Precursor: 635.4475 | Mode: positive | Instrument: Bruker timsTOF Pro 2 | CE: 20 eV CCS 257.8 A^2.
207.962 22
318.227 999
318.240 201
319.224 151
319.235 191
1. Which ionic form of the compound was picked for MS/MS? [2M+H]+
2. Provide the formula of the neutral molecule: C17H27N5O
3. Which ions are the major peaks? 318.227 C17H28N5O+
